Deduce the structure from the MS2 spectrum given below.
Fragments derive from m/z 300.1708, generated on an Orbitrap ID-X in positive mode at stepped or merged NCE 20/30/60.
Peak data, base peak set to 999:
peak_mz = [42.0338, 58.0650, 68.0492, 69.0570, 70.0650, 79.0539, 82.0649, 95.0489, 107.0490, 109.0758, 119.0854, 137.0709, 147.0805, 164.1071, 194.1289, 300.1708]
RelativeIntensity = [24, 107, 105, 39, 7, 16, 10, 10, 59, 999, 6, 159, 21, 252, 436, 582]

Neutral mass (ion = [M+H]+): 300.1708 - 1.0073 = 299.1635 Da.
11 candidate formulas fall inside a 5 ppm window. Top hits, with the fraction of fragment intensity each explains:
C8H23FN7O2P +0.1 ppm, 45%
C17H21N3O2 +0.5 ppm, 100%
C10H21N9S -1.8 ppm, 58%
C14H22FN3O3 -3.3 ppm, 100%
C12H22ClN7 +3.3 ppm, 78%
Rather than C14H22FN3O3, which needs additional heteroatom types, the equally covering C17H21N3O2 is selected (+0.5 ppm, RDBE 9).
Consistent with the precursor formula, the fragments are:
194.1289 C10H16N3O+, loss of C7H6O
164.1071 C10H14NO+, loss of C7H8N2O
137.0709 C7H9N2O+, loss of C10H13NO
109.0758 C6H9N2+, loss of C11H13NO2
107.0490 C7H7O+, loss of C10H15N3O
68.0492 C4H6N+, loss of C13H16N2O2
58.0650 C3H8N+, loss of C14H14N2O2
Output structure Cc1n[nH]c(C)c1CC(=O)N1Cc2ccccc2OC(C)C1, formula C17H21N3O2.
